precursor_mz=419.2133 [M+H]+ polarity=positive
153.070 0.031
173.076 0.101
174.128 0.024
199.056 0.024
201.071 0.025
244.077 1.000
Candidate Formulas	C26H27FN2O2 (+0.9 ppm), C13H26F4N8O3 (-0.9 ppm), C19H35N2O4PS (+1.2 ppm), C18H31FN4O4S (+2.4 ppm); 59 CHNOPSFCl formulas within 5 ppm
Formula	C26H27FN2O2
Class	Diphenylethers
Groups	amide, tertiary amine, benzene ring, pyrrolidine, aryl fluoride
Smiles	c1(C)cc(C)cc(C2CCCN2Cc2ccc(Oc3ccc(C(N)=O)cc3F)cc2)c1
Name	Aticaprant
Instrument	Orbitrap ID-X
Collision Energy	NCE 60
